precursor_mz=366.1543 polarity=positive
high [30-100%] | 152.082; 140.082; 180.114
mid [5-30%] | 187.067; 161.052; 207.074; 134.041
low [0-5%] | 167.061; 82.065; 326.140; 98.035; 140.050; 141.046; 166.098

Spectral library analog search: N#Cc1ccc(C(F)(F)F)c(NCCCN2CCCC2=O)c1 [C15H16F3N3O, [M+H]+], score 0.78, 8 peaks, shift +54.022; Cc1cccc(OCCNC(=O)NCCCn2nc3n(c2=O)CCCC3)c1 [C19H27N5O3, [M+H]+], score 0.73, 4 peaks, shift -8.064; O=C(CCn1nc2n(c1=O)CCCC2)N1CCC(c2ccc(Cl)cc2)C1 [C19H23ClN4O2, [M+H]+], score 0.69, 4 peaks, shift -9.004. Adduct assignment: [M+H]+. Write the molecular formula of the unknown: C17H18F3N5O. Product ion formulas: 326.140 C17H17FN5O+; 180.114 C9H14N3O+; 161.052 C9H6FN2+; 152.082 C7H10N3O+; 140.082 C6H10N3O+. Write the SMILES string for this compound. N#Cc1ccc(C(F)(F)F)c(NCCCn2nc3n(c2=O)CCCC3)c1. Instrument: Bruker timsTOF Pro 2. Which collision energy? 40 eV. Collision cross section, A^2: 182.0.
